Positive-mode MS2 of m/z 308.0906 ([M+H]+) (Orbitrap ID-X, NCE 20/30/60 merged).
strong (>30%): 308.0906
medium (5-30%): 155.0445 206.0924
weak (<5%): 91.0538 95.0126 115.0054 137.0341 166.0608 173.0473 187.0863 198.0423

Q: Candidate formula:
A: C13H14ClN5O2
Q: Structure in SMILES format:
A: Cn1nc(C(=O)N2CC(Cn3cc(Cl)cn3)C2)ccc1=O
